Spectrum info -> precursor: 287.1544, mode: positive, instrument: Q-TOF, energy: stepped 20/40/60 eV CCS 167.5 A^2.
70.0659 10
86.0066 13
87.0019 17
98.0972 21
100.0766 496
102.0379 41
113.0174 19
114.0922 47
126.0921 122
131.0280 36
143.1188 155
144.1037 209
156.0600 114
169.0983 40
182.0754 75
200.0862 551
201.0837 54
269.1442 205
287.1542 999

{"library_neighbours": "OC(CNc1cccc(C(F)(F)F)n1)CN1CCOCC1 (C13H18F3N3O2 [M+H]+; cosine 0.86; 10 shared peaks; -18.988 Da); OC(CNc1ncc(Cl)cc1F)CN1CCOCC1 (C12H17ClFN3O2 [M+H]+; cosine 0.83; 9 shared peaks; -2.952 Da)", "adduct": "[M+H]+", "formula": "C12H22N4O2S", "fragments": "200.0862 C8H14N3OS+, 144.1037 C7H14NO2+, 100.0766 C5H10NO+", "smiles": "CC(C)c1nsc(NCC(O)CN2CCOCC2)n1"}
